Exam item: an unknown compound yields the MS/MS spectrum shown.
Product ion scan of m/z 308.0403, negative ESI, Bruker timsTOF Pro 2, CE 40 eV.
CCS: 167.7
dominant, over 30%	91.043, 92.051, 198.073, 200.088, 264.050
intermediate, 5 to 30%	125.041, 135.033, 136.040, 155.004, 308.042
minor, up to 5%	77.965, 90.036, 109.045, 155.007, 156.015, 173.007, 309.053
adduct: [M-H]-
neutral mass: 309.0471
formula: C14H12FNO4S
groups: carboxylic acid; aniline nitrogen; sulfonamide; benzene ring; aryl fluoride
smiles: Cc1ccc(S(=O)(=O)Nc2ccc(C(=O)O)cc2)cc1F
name: 4-(3-fluoro-4-methylbenzenesulfonamido)benzoic acid
